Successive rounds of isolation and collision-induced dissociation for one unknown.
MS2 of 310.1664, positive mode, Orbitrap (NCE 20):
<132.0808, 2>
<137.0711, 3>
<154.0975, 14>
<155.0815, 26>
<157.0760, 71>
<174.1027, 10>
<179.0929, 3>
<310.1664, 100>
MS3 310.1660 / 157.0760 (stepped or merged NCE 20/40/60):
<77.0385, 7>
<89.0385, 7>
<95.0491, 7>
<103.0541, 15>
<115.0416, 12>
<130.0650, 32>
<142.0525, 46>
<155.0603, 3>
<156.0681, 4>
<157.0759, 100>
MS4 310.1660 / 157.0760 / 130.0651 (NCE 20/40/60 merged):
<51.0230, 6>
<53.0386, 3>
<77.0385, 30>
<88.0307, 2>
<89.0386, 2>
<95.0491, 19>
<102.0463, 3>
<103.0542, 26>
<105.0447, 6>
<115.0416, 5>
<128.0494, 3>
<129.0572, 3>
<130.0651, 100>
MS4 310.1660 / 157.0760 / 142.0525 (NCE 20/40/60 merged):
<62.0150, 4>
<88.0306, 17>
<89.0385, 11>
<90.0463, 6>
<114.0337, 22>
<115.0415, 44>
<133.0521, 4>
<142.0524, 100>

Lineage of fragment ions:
C17H20N5O+, minus C7H11N3O gives C10H9N2+, minus CHN gives C9H8N+
C17H20N5O+, minus C7H11N3O gives C10H9N2+, minus CH3 gives C9H6N2+
ADDUCT: [M+H]+
FORMULA: C17H19N5O
SMILES: Cc1[nH]c2ccccc2c1C=NNC(=O)c1cc(C(C)C)[nH]n1
NAME: 3-isopropyl-N'-[(2-methyl-1H-indol-3-yl)methylene]-1H-pyrazole-5-carbohydrazide
